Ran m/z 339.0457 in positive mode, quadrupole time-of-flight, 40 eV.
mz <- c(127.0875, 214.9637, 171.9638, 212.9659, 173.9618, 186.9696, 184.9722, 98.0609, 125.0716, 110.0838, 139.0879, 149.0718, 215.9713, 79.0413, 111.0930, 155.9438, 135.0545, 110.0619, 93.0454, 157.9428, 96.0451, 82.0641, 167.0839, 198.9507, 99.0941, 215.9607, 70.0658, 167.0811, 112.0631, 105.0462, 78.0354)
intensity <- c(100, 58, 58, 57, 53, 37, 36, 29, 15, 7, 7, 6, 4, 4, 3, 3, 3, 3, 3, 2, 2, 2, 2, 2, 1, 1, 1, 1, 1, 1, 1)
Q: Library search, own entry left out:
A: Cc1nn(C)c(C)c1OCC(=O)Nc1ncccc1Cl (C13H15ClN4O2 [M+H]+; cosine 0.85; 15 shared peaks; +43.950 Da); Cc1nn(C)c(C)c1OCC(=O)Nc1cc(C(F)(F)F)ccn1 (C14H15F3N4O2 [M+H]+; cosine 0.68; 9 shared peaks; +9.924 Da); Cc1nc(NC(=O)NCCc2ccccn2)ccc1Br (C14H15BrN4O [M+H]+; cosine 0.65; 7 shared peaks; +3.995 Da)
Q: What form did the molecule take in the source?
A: [M+H]+
Q: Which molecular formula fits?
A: C13H15BrN4O2
Q: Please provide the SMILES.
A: Cc1nn(C)c(C)c1OCC(=O)Nc1ncccc1Br
